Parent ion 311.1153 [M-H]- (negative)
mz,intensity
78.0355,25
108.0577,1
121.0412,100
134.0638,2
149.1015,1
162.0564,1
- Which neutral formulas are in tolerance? C16H16N4O3 (+1.1 ppm), C12H21FO8 (+1.7 ppm), C10H17N8O2P (+4.4 ppm); 41 CHNOPSFCl formulas within 10 ppm
- What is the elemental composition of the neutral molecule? C16H16N4O3
- Assign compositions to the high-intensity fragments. 121.0412 C6H5N2O-; 78.0355 C5H4N-
- What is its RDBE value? 11
- Predicted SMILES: C1CC(NC(=O)c2ccc(C(N)=O)nc2)C(c2cccnc2)O1
- Name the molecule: N5-[(2R,3S)-2-(pyridin-3-yl)oxolan-3-yl]pyridine-2,5-dicarboxamide
- MS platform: Bruker timsTOF Pro 2
- CE: 40 eV
- Collision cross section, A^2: 175.6
